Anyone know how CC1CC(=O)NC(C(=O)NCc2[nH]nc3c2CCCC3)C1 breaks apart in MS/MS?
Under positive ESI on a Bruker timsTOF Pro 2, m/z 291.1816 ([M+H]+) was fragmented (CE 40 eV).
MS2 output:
69.034	49	C4H5O+
107.061	77	C6H7N2+
108.081	25	C7H10N+
112.076	82	C6H10NO+
135.092	999	C8H11N2+
Ion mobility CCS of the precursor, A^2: 176.9
